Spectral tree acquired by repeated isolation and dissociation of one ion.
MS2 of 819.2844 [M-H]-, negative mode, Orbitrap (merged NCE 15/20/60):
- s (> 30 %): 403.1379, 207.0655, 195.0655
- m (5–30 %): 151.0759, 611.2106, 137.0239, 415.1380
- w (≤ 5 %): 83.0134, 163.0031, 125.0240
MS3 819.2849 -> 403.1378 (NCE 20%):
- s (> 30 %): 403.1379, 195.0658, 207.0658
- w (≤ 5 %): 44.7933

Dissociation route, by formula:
C43H47O16- -(C22H24O8)-> C21H23O8-
1. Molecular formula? C43H48O16
2. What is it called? Dryocrassin ABBA
3. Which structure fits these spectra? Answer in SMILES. CCCC(=O)c1c(O)c(CC2=C(O)C(C)(C)C(=O)C(C(C)=O)=C2O)c(O)c(Cc2c(O)c(CC3=C(O)C(C)(C)C(=O)C(C(C)=O)=C3O)c(O)c(C(=O)CCC)c2O)c1O
